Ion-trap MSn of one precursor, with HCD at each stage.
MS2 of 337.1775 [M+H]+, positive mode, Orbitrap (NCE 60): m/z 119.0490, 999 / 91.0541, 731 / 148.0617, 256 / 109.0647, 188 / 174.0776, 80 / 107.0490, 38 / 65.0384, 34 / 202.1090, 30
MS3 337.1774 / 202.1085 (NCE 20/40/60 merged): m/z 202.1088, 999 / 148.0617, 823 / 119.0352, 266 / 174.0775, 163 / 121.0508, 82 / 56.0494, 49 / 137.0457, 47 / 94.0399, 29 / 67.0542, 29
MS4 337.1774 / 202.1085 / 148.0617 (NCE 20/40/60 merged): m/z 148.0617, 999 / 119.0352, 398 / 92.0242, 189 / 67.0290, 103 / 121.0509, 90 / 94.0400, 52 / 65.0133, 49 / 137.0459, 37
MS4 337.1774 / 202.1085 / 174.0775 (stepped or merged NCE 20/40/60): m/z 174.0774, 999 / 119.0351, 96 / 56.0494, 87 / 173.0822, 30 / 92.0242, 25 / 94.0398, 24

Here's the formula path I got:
C18H21N6O+, minus C8H9NO gives C10H12N5+, minus C4H6 gives C6H6N5+
C18H21N6O+, minus C8H9NO gives C10H12N5+, minus C2H4 gives C8H8N5+
{"formula": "C18H20N6O", "smiles": "n1cnc(N2CCC(NC(=O)c3ccccc3C)CC2)c2[nH]cnc12"}
